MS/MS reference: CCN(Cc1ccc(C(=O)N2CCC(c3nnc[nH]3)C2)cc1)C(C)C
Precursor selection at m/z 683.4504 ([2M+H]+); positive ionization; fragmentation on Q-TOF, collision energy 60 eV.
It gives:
ProductMz;relative abundance;Ion
255.125;1.00;C14H15N4O+
342.230;0.24;C19H28N5O+
227.130;0.23;C13H15N4+
137.083;0.17;C6H9N4+
119.050;0.05;C8H7O+
237.114;0.05;C14H13N4+
91.055;0.02;C7H7+
Ion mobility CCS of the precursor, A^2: 264.2
